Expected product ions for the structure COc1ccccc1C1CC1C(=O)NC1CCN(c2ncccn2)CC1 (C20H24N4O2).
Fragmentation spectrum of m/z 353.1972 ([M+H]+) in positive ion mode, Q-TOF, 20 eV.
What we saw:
108.056: 38 "C5H6N3+"
147.081: 117 "C10H11O+"
160.052: 112 "C8H6N3O+"
162.103: 320 "C9H12N3+"
175.076: 999 "C11H11O2+"
179.130: 294 "C9H15N4+"
353.198: 691 "C20H25N4O2+"
Ion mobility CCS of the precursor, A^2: 183.3
